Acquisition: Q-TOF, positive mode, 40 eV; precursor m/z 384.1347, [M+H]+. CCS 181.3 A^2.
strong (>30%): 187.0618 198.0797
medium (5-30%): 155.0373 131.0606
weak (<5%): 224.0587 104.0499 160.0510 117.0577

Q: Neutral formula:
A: C18H18ClN7O
Q: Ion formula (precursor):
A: C18H19ClN7O+
Q: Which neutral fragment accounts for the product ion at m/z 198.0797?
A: C9H6N4O
Q: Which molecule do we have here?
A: 4-(3-chloropyridin-4-yl)-N-[2-(1H-pyrazol-1-yl)pyridin-3-yl]piperazine-1-carboxamide
Q: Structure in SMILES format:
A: O=C(Nc1cccnc1-n1cccn1)N1CCN(c2ccncc2Cl)CC1
